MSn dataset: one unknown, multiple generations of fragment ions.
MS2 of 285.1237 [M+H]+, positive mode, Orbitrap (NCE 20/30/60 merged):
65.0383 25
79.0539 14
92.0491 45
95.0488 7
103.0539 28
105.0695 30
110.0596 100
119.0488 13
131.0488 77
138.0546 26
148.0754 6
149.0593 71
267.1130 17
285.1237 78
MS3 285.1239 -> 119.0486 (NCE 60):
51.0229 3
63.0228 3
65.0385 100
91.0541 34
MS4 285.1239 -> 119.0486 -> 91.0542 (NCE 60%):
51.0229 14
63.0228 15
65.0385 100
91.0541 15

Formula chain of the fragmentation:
C16H17N2O3+ -(C8H10N2O2)-> C8H7O+ -(CO)-> C7H7+
- Identify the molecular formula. C16H16N2O3
- Best-matching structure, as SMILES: Cc1cccc(C(=O)NCCc2ccc(C(=O)O)cc2)n1
